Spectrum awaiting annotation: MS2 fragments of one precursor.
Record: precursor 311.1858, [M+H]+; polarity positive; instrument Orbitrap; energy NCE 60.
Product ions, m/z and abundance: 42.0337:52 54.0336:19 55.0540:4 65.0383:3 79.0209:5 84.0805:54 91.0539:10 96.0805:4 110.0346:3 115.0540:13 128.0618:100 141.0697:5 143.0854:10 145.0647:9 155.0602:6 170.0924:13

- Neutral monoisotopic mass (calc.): 310.1794
- Composition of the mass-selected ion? C18H23N4O+
- List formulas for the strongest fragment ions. 143.0854 C11H11+, 141.0697 C11H9+, 128.0618 C10H8+, 115.0540 C9H7+, 84.0805 C5H10N+, 55.0540 C4H7+, 54.0336 C3H4N+, 42.0337 C2H4N+
- Write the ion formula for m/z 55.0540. C4H7+
- Loss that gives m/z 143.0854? C7H12N4O
- Chemical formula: C18H22N4O
- What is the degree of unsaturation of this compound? 10
- Substructure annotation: amide, benzene ring
- Annotation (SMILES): Cc1c(C(=O)N2CC=C(c3ccccc3)CC2)nnn1C(C)C
